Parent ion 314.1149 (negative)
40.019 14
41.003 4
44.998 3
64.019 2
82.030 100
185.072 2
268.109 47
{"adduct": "[M+HCOO]-", "neutral_mass": "269.1164", "candidate_formulas": "C7H17ClFN7O (-0.1 ppm), C15H15N3O2 (+1.0 ppm), C8H15N9S (-1.5 ppm), C10H18F3N3S (-2.4 ppm); 9 CHNOPSFCl formulas within 5 ppm", "formula": "C15H15N3O2", "smiles": "Cc1ccc2[nH]c(C(=O)NCc3cc(C)on3)cc2c1", "instrument": "Orbitrap ID-X, MSn scans merged into one pseudo-MS2", "collision_energy": "stepped or merged NCE 15/20/40/60"}
